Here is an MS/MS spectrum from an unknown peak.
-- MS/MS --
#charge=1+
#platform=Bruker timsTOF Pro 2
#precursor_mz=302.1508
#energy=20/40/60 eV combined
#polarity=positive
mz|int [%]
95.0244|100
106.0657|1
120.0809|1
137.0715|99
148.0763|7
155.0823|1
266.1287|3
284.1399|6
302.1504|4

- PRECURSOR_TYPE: [M+H]+
- Anyone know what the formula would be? C16H19N3O3
- How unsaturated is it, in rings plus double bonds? 9
- Candidate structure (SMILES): CC(C)n1ccc(C(=O)Nc2cccc(CCC(=O)O)c2)n1
